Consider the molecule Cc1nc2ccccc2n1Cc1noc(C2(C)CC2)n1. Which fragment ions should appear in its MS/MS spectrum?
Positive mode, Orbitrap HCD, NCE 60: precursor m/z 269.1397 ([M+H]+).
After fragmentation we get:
s (30-100%): 55.0540 [C4H7+] 131.0602 [C8H7N2+] 132.0680 [C8H8N2+] 145.0758 [C9H9N2+] 172.0869. m (5-30%): 92.0492 106.0648 133.0759 [C8H9N2+] 146.0841 [C9H10N2+] 188.0818.
